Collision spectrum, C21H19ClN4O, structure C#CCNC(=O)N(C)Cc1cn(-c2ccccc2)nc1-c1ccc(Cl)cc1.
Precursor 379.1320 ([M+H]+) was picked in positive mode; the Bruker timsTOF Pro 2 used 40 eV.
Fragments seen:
**major** 232.100 [C16H12N2+] 255.069 [C15H12ClN2+] 267.069 [C16H12ClN2+] 298.112 [C17H17ClN3+]
**moderate** 104.050 130.066 164.027 231.093 250.043 [C16H9ClN+] 266.061
**minor** 117.058 138.011 149.016 155.061 [C10H7N2+] 205.089 252.046
Ion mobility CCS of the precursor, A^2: 196.4
